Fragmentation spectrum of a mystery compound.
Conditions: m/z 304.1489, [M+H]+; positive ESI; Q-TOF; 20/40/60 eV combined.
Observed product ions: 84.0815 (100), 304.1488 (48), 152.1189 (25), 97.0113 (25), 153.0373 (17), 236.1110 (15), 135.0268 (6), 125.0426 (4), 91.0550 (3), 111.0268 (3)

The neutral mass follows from [M+H]+ as 304.1489 - 1.0073 = 303.1416 Da.
For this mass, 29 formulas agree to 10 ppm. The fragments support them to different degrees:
C13H22FN3O2S -0.2 ppm, 100%
C14H26NO2PS -1.9 ppm, 87%
C16H21N3OS +3.6 ppm, 100%
C13H25N3OS2 -7.5 ppm, 89%
Equal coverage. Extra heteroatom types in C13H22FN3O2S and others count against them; C16H21N3OS stands (+3.6 ppm, RDBE 8).
Explaining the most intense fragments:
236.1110 C13H18NOS+, loss of C3H4N2
153.0373 C8H9OS+, loss of C8H13N3
152.1189 C8H14N3+, loss of C8H8OS
97.0113 C5H5S+, loss of C11H17N3O
84.0815 C5H10N+, loss of C11H12N2OS; tetrahydropyridinium (piperidine type)
Interpreted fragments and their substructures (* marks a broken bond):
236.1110 *C1CCCN(C(=O)CCCc2cccs2)C1
153.0373 *C(=O)CCCc1cccs1
152.1189 *N1CCCC(n2cccn2)C1
97.0113 *Cc1cccs1
The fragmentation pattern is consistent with O=C(CCCc1cccs1)N1CCCC(n2cccn2)C1, formula C16H21N3OS.
